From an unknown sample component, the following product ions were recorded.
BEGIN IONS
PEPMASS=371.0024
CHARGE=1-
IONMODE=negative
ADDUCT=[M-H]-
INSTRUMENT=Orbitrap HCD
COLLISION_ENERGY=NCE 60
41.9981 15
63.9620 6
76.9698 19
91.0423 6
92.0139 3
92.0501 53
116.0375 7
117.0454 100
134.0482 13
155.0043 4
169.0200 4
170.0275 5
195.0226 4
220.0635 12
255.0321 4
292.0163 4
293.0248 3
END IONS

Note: [M-H]- assumed; M = 371.0024 + 1.0073 = 372.0097 Da.
Searched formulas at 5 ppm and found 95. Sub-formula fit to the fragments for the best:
C14H14ClN2O4PS -1.0 ppm, 100%
C9H15Cl2N6O2PS +1.3 ppm, 99%
C10H12F3N4O2PS2 +1.4 ppm, 99%
C15H14Cl2N2O3S -1.5 ppm, 100%
Rather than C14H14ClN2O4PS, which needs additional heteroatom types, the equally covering C15H14Cl2N2O3S is selected (-1.5 ppm, RDBE 9).
Subformula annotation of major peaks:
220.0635 C14H8N2O-, loss of CH5Cl2O2S
134.0482 C7H6N2O-, loss of C8H7Cl2O2S
117.0454 C7H5N2-, loss of C8H8Cl2O3S
116.0375 C7H4N2-, loss of C8H9Cl2O3S
92.0501 C6H6N-, loss of C9H7Cl2NO3S
91.0423 C6H5N-, loss of C9H8Cl2NO3S
76.9698 CHO2S-, loss of C14H12Cl2N2O
63.9620 O2S-, loss of C15H13Cl2N2O
41.9981 CNO-, loss of C14H13Cl2NO2S; cyanate
Which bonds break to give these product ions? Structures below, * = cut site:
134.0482 *NC(=O)c1ccc(N*)cc1
92.0501 *Nc1ccc(*)cc1
91.0423 *Nc1ccc(*)cc1
76.9698 *S(C)(=O)=O
Hence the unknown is CS(=O)(=O)Nc1ccc(C(=O)NCc2ccc(Cl)cc2Cl)cc1, corresponding to C15H14Cl2N2O3S.
Name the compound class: Benzenoids > Benzene and substituted derivatives > Benzoic acids and derivatives
